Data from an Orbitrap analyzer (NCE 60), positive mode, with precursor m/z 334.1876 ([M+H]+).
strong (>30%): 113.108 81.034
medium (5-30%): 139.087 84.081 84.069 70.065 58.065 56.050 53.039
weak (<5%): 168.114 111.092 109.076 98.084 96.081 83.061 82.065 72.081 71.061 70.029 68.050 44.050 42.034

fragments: 113.108 C6H13N2+, 84.081 C5H10N+, 81.034 C5H5O+
formula: C16H23N5O3
rdbe: 8
groups: tertiary amine, urea, piperazine, furan
smiles: CCc1noc(C(C)N2CCN(C(=O)NCc3ccco3)CC2)n1
